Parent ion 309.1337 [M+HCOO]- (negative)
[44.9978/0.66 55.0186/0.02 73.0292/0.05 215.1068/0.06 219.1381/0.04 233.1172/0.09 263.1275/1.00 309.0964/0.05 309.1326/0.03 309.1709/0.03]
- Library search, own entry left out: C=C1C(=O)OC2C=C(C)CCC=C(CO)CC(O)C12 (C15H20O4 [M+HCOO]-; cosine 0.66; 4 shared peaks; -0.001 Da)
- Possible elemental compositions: C10H21ClN4O2 (+0.7 ppm), C9H21N4O3P (+1.4 ppm), C15H20O4 (-2.5 ppm), C16H21FS (+2.6 ppm), C8H17FN6O3 (+3.3 ppm); 6 CHNOPSFCl formulas within 5 ppm
- Elemental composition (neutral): C15H20O4
- Which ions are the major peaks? 263.1275 C15H19O4-; 233.1172 C14H17O3-; 219.1381 C14H19O2-; 215.1068 C14H15O2-
- Instrument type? Orbitrap ID-X
- Energy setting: merged NCE 15/20/60
